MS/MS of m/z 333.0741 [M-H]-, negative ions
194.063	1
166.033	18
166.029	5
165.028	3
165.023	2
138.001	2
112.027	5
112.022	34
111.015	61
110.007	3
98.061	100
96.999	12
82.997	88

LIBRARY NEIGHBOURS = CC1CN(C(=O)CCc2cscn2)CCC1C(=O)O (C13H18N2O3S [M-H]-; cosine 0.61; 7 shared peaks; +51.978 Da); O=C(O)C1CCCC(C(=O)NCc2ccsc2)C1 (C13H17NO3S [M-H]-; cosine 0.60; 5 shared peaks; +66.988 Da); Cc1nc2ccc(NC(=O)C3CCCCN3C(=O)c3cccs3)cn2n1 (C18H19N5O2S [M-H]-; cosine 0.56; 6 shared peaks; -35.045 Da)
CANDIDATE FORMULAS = C16H18N2O2S2 (+1.2 ppm), C9H16ClN8O2P (-2.6 ppm), C14H15N4O4P (-5.1 ppm), C12H18N2O7S (-6.3 ppm); 96 CHNOPSFCl formulas within 10 ppm
FORMULA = C16H18N2O2S2
FRAGMENTS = 166.033 C8H8NOS-; 112.022 C5H6NS-; 111.015 C5H5NS-; 98.061 C5H8NO-; 82.997 C4H3S-
SMILES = C(NC(=O)C1(C(=O)NCc2ccsc2)CCC1)c1ccsc1
INSTRUMENT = Bruker timsTOF Pro 2
COLLISION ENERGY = 60 eV
CCS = 181.0
